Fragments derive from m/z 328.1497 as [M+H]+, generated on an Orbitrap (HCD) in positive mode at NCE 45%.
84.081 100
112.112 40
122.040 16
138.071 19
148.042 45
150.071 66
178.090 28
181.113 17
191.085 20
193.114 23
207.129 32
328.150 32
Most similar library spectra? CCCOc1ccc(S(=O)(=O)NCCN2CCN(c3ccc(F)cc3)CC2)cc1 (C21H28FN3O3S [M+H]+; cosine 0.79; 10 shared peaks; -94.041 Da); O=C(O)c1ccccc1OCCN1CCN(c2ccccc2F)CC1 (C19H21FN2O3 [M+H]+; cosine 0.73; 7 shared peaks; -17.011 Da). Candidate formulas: C17H26ClNOS (+0.2 ppm), C15H22FN3O2S (+2.3 ppm), C15H25N3OS2 (-4.5 ppm); 19 CHNOPSFCl formulas within 5 ppm. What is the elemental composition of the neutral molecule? C15H22FN3O2S. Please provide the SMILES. c1(F)ccc(N2CCN(CCNS(=O)(=O)C3CC3)CC2)cc1.
